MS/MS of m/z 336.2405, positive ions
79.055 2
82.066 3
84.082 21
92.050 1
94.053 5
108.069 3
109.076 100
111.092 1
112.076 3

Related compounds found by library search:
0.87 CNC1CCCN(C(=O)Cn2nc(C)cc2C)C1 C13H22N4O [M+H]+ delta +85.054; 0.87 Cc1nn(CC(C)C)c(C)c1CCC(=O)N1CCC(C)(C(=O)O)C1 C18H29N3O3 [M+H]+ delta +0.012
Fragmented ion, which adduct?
[M+H]+
So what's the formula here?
C17H29N5O2
Detected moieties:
amide; urea; piperidine; pyrazole
2D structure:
CCc1cc(CNC(=O)C2CCCN(C(=O)NCC(C)C)C2)[nH]n1
Which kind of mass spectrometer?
Bruker timsTOF Pro 2
Collision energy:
60 eV
CCS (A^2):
180.0
